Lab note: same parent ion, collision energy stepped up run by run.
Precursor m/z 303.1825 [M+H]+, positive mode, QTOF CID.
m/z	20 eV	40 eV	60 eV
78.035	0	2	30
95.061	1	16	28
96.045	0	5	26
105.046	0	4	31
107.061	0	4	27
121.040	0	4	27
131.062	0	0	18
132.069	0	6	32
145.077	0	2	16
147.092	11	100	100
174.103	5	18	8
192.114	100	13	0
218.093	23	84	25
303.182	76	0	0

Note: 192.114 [C10H14N3O+] is the top peak at low CE, replaced by 147.092 [C9H11N2+] once the energy is high.
Question: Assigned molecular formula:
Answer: C16H22N4O2
Question: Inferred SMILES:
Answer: O=C(NCCC1CC1)NC1CCCN(c2cccnc2)C1=O
Question: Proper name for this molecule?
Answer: 3-(2-cyclopropylethyl)-1-[2-oxo-1-(pyridin-3-yl)piperidin-3-yl]urea
